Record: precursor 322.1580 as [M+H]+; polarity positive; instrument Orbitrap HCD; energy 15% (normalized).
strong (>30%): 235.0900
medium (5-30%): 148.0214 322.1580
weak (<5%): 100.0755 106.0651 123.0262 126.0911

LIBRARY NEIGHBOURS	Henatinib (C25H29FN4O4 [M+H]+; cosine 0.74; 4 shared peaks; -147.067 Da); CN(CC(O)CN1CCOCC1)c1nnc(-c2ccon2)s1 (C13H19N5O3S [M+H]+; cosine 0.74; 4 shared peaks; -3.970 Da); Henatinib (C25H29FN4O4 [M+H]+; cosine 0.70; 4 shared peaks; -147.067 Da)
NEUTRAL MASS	321.1511
FORMULA	C16H23N3O2S
FRAGMENTS	235.0900 C12H15N2OS+, 148.0214 C8H6NS+
NEUTRAL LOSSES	C4H9NO (morpholine) to 235.0900
DIAGNOSTIC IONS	100.0755 = methylene-morpholinium
GROUPS	amide, tertiary amine, aniline nitrogen, benzene ring, morpholine
SMILES	CCCC(=O)NC(=S)Nc1ccc(CN2CCOCC2)cc1
